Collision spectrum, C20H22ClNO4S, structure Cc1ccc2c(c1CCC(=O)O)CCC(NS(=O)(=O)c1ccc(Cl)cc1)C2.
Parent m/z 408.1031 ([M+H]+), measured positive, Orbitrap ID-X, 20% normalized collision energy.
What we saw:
strong (>30%): 199.1113 [C14H15O+] 181.1010 [C14H13+]
medium (5-30%): 157.1006 [C12H13+] 173.1171 217.1220 [C14H17O2+] 109.1009 135.0800 [C9H11O+] 125.0954
